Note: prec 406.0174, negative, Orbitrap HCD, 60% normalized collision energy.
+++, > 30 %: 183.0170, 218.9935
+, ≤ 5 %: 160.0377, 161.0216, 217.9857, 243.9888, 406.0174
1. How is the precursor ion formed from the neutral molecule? [M-H]-
2. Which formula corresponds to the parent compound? C16H8ClF6N3O
3. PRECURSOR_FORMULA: C16H7ClF6N3O-
4. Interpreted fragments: 218.9935 C8H3ClF3N2-, 183.0170 C8H2F3N2-
5. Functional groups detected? amide, benzene ring, imidazole, trifluoromethyl, aryl chloride
6. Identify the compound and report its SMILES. FC(F)(F)c1ccc(NC(=O)c2cc(Cl)cc3[nH]c(C(F)(F)F)nc23)cc1
